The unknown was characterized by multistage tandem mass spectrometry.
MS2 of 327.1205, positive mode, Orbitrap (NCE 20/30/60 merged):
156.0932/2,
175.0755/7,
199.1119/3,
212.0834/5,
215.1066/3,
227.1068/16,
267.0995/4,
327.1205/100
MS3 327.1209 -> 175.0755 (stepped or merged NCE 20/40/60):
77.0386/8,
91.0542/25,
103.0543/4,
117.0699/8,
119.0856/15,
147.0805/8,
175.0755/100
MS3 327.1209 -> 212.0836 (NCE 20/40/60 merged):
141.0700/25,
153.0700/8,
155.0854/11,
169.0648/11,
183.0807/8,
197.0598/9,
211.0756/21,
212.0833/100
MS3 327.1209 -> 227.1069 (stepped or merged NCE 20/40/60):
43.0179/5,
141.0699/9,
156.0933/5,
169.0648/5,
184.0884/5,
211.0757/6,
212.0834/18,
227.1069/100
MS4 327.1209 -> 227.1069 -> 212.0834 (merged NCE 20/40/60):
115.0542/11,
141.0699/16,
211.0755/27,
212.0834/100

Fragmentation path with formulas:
C17H20NaO5+ -(C6H9NaO3)-> C11H11O2+
C17H20NaO5+ -(C3H8NaO3)-> C14H12O2+
C17H20NaO5+ -(C2H5NaO3)-> C15H15O2+ -(CH3)-> C14H12O2+
Ion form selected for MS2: [M+Na]+
What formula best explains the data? C17H20O5
Record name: 1,10-Epoxydecompositin
Compound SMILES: CC(=O)OC1c2c(C)coc2C(=O)C23OC2CCC(C)C13C
